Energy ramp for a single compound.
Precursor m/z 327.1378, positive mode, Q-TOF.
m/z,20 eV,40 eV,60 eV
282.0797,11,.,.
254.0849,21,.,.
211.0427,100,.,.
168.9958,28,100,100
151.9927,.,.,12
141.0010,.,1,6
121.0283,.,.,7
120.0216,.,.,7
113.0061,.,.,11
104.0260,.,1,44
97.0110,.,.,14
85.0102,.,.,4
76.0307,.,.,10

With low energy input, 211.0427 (C10H11O3S+) is the prominent product ion; with high energy input, 168.9958 (C7H5O3S+) is.
{"adduct": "[M+H]+", "fragments": "282.0797 C13H16NO4S+; 254.0849 C12H16NO3S+; 211.0427 C10H11O3S+; 168.9958 C7H5O3S+; 151.9927 C7H4O2S+; 113.0061 C5H5OS+; 104.0260 C7H4O+; 97.0110 C5H5S+", "formula": "C15H22N2O4S", "smiles": "CC(NC(=O)c1ccccc1S(=O)(=O)C(C)C)C(=O)N(C)C"}
